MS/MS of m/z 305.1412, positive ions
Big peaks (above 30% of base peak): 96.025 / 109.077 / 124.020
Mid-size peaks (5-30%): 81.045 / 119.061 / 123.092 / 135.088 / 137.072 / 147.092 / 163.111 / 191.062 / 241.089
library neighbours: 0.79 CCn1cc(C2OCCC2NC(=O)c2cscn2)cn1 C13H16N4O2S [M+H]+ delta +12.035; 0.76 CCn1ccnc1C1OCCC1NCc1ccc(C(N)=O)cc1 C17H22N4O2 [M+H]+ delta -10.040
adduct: [M+H]+
formula: C15H17FN4O2
fragments: 191.062 C10H8FN2O+, 124.020 C6H3FNO+, 96.025 C5H3FN+
smiles: CCn1cc(C2OCCC2NC(=O)c2ccc(F)cn2)cn1
instrument: Bruker timsTOF Pro 2
collision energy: 40 eV
ccs: 173.1
